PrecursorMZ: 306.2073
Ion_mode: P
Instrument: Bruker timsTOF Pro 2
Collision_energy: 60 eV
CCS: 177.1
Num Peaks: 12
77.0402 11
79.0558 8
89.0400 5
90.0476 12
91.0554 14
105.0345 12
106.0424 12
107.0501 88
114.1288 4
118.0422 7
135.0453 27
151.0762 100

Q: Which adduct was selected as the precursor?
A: [M+H]+
Q: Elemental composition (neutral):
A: C18H27NO3
Q: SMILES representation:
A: c1cc(OC)c(OC)cc1CCC(=O)N1CCCCCCC1
